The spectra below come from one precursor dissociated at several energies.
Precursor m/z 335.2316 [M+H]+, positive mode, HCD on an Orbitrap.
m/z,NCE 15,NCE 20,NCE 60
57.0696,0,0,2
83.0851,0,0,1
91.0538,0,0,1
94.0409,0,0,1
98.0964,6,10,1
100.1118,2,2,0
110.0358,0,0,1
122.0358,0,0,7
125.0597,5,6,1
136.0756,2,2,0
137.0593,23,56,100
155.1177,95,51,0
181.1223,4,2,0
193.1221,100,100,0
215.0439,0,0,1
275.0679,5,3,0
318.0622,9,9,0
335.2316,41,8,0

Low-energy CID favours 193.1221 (C12H17O2+), whereas high-energy CID favours 137.0593 (C8H9O2+).
{"formula": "C19H30N2O3", "smiles": "CCCCOc1ccc(CNC(=O)NC2CCCCC2)cc1OC"}
